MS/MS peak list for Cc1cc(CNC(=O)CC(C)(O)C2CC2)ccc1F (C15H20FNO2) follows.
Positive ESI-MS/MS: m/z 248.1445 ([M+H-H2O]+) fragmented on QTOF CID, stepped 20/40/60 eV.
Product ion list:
30-100% at m/z 123.0613 [C8H8F+].
5-30% at m/z 77.0388 [C6H5+],83.0859 [C6H11+],103.0551,248.1446 [C15H19FNO+].
0-5% at m/z 97.0455 [C6H6F+].
